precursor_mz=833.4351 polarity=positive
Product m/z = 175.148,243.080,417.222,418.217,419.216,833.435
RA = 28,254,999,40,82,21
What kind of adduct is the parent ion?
[2M+H]+
Which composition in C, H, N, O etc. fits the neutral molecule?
C23H32N2O3S
Give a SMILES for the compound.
Cc1ccc(S(C)(=O)=O)cc1NC(=O)CNC(c1ccc(C(C)C)cc1)C(C)C
Compound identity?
N-(5-methanesulfonyl-2-methylphenyl)-2-({2-methyl-1-[4-(propan-2-yl)phenyl]propyl}amino)acetamide
Which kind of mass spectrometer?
Bruker timsTOF Pro 2
Energy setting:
20 eV
CCS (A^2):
288.8
